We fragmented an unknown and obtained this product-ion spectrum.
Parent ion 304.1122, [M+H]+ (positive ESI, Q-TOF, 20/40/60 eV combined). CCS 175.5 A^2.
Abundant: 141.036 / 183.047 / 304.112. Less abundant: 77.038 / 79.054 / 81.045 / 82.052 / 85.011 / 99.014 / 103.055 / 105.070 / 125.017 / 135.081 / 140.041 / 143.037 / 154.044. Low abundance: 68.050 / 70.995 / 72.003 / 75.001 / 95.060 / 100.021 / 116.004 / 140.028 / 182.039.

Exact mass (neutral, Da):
303.1041
Write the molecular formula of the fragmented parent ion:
C15H18N3O2S+
Product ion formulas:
154.044 C6H8N3S+, 143.037 C9H5NO+, 135.081 C9H11O+, 125.017 C5H5N2S+, 105.070 C8H9+, 103.055 C8H7+, 79.054 C6H7+, 77.038 C6H5+
What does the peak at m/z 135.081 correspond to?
C9H11O+
For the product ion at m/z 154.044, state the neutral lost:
C9H10O2
List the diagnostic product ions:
77.038 = phenyl
Molecular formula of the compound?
C15H17N3O2S
Ring/double-bond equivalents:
9
Functional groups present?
amide; benzene ring
Structure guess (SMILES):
CCc1ccccc1OCC(=O)Nc1nnc(C2CC2)s1
